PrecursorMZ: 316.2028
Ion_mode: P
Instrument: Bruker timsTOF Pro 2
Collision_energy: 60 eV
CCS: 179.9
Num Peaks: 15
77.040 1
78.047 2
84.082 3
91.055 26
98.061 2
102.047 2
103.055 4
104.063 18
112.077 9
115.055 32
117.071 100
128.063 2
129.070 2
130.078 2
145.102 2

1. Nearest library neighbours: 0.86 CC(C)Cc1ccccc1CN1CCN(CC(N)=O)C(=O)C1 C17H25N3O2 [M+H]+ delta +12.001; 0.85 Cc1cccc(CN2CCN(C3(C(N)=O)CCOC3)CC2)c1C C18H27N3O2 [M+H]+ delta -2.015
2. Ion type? [M+H]+
3. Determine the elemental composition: C18H25N3O2
4. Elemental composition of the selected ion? C18H26N3O2+
5. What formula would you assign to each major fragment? 117.071 C9H9+, 115.055 C9H7+, 91.055 C7H7+
6. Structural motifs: lactam; urea; benzene ring
7. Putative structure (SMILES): CN1CC(NC(=O)NCc2ccc(C3CCC3)cc2)CCC1=O
